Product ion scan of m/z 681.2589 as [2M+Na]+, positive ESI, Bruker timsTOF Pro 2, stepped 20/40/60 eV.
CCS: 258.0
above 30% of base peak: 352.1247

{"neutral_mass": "329.1351", "formula": "C15H18F3N3O2"}
